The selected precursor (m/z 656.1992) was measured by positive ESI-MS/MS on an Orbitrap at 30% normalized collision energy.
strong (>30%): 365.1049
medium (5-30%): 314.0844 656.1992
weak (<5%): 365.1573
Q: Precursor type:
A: [M+Na]+
Q: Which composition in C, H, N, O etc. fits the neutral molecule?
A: C23H39NO19
Q: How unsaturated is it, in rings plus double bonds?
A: 5
Q: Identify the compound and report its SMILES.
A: CC(=O)NC1C(O)CC(OC2C(O)C(CO)OC(OC(C(O)CO)C(O)C(O)C=O)C2O)(C(=O)O)OC1C(O)C(O)CO
Q: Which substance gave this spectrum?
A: 3'-Sialyllactose
